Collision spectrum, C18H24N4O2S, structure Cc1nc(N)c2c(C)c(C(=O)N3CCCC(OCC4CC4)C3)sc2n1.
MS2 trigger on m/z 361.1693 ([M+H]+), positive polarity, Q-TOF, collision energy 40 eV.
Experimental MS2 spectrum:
84.081 21 C5H10N+
137.017 136
165.012 64
178.044 183 C8H8N3S+
206.039 999 C9H8N3OS+
307.123 70 C14H19N4O2S+
361.171 311 C18H25N4O2S+
